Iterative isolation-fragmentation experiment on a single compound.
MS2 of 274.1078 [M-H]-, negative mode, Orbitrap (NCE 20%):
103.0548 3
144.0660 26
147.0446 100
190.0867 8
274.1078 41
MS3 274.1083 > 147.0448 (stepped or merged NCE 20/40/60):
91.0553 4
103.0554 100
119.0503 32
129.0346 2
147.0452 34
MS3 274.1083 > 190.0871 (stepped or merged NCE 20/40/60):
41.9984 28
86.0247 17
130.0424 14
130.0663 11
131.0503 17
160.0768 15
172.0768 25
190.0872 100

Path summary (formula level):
C15H16NO4- -(C4H4O2)-> C11H12NO2-
Formula: C15H17NO4
Smiles: OC(=O)CC1CN(C(=O)C2Cc3ccccc32)CCO1
Name: 2-(4-{bicyclo[4.2.0]octa-1,3,5-triene-7-carbonyl}morpholin-2-yl)acetic acid
